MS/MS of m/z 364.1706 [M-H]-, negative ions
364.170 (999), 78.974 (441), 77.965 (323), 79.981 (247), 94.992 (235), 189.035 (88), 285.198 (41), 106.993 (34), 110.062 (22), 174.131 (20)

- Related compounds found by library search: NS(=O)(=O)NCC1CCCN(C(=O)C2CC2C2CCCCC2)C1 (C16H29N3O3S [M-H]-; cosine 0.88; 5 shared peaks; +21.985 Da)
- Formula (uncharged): C18H27N3O3S
- Label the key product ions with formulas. 285.198 C18H25N2O-; 106.993 CH3N2O2S-; 94.992 H3N2O2S-; 79.981 H2NO2S-; 78.974 HNO2S-; 77.965 NO2S-
- Canonical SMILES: NS(=O)(=O)N1CCC(C(=O)N2CCCC(c3ccccc3)CC2)CC1
- Instrument: Bruker timsTOF Pro 2
- Which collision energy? 40 eV
- Collision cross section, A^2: 197.3
